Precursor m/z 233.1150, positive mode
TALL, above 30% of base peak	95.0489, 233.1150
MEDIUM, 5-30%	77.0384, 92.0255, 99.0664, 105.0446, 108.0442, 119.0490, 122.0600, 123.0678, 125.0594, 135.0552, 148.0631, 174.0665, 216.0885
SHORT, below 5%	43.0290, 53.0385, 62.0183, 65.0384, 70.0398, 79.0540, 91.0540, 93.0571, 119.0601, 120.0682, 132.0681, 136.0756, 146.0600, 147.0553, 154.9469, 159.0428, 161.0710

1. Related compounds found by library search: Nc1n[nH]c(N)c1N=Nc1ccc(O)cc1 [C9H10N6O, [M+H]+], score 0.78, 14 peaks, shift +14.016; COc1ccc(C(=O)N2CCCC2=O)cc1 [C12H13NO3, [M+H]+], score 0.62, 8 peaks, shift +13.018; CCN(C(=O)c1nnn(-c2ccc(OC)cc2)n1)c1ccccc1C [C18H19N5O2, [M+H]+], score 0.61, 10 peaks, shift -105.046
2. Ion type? [M+H]+
3. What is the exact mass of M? 232.1073
4. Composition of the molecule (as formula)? C10H12N6O
5. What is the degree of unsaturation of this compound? 8
6. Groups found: methoxy, benzene ring, pyrazole
7. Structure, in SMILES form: COc1ccc(N=Nc2c(N)n[nH]c2N)cc1
8. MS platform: Orbitrap ID-X
9. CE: NCE 20/30/60 merged
